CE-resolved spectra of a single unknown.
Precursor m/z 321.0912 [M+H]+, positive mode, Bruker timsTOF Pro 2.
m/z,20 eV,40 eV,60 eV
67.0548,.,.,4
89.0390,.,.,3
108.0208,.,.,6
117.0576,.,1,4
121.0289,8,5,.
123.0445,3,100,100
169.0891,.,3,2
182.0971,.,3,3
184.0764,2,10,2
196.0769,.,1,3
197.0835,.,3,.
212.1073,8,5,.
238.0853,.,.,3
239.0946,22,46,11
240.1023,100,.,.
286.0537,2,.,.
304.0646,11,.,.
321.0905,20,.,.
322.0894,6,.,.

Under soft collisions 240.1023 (C15H14NO2+) leads; under hard collisions 123.0445 (C7H7O2+) leads.
Identify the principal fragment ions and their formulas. 304.0646 C15H14NO4S+, 240.1023 C15H14NO2+, 239.0946 C15H13NO2+, 184.0764 C12H10NO+, 123.0445 C7H7O2+
What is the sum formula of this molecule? C15H16N2O4S
SMILES: CCc1ccc(C(=O)N2CCc3ccc(S(N)(=O)=O)cc32)o1
